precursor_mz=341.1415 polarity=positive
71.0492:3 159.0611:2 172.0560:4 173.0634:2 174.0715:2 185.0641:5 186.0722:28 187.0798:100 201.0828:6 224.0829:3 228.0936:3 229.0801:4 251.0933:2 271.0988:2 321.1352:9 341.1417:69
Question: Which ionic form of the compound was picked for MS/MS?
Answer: [M+H]+
Question: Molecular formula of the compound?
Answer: C18H17FN4O2
Question: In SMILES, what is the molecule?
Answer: c1(F)cc(-c2ccncc2)ccc1CNc1nnc(C2CCCO2)o1
Question: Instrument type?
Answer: Bruker timsTOF Pro 2
Question: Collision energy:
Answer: 20/40/60 eV combined
Question: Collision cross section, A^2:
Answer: 194.8
